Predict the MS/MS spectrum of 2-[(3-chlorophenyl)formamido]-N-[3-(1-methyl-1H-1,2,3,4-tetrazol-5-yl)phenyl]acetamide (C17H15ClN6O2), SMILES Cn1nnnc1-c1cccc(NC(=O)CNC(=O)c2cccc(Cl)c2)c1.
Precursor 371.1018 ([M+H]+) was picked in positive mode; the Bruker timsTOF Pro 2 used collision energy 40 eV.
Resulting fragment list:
dominant [over 30%]: 138.995 [C7H4ClO+] | intermediate [5 to 30%]: 111.000 [C6H4Cl+], 119.061 [C7H7N2+], 133.077 [C8H9N2+], 176.094 [C8H10N5+] | minor [up to 5%]: 328.085
CCS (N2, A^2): 185.2
